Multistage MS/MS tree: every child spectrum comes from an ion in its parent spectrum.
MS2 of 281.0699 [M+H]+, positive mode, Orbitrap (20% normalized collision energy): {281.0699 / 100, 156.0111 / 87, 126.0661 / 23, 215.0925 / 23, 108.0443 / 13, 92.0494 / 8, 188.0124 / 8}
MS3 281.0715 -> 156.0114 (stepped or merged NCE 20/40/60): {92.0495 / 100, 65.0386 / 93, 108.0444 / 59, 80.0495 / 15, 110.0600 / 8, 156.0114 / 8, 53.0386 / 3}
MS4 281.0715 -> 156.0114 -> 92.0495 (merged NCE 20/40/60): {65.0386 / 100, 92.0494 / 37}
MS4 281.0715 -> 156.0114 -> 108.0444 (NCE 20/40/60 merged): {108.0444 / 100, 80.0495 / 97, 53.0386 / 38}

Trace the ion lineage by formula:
C11H13N4O3S+ -(C5H7N3O)-> C6H6NO2S+ -(O2S)-> C6H6N+
C11H13N4O3S+ -(C5H7N3O)-> C6H6NO2S+ -(OS)-> C6H6NO+
- Which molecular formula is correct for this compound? C11H12N4O3S
- Name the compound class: Benzenesulfonamides
- Proposed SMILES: O=S(=O)(Nc1cc(OC)ncn1)c1ccc(N)cc1
- What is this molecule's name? sulfamonomethoxine
